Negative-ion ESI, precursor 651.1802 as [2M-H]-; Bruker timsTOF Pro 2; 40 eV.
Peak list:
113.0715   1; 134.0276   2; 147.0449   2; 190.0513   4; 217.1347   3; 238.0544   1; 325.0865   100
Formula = C14H18N2O5S
Fragments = 325.0865 C14H17N2O5S-, 217.1347 C13H17N2O-, 190.0513 C10H8NO3-
Smiles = CN1CCC(C(=O)NCCc2ccc(C(=O)O)cc2)S1(=O)=O
